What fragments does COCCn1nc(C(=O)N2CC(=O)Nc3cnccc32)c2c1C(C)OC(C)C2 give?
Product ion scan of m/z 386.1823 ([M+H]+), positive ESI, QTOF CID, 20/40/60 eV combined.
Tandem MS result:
135.0561 16
179.0821 8
193.0980 19
237.1243 100
386.1830 79
Ion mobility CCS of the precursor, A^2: 198.4
